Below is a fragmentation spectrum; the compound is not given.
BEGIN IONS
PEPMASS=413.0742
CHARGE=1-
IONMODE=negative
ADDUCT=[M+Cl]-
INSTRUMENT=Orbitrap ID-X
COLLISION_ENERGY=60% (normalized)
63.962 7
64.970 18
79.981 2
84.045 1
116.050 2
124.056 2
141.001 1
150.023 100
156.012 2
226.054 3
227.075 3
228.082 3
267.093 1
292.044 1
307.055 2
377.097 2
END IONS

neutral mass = 378.1050
precursor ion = C18H19ClFN2O4S-
fragments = 226.054 C10H12NO3S-; 150.023 C4H8NO3S-; 64.970 HO2S-; 63.962 O2S-
formula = C18H19FN2O4S
rdbe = 10
groups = amide, sulfonamide, benzene ring, aryl fluoride
smiles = Cc1cc(NC(=O)c2cccc(S(=O)(=O)NC3CCOC3)c2)ccc1F
